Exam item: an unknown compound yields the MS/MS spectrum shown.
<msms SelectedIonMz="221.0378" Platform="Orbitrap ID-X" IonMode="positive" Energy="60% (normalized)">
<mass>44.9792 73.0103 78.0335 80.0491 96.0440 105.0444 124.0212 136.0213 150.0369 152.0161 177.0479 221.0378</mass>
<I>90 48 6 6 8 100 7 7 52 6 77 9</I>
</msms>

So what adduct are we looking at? [M+H]+. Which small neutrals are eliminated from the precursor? CO2 (carbon dioxide) to 177.0479. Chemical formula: C10H8N2O2S. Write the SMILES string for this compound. Cc1nc(-c2cccnc2)sc1C(=O)O.
